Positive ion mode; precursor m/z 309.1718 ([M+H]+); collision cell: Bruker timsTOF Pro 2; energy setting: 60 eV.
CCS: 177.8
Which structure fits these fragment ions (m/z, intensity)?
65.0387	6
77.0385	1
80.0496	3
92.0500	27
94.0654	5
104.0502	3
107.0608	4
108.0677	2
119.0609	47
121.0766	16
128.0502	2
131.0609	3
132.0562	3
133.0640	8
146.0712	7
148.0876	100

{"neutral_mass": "308.1637", "precursor_ion": "C18H21N4O+", "formula": "C18H20N4O", "smiles": "O=C(CCN1CCc2cncnc2C1)N1CCc2ccccc21", "name": "1-(2,3-dihydro-1H-indol-1-yl)-3-{5H,6H,7H,8H-pyrido[3,4-d]pyrimidin-7-yl}propan-1-one"}
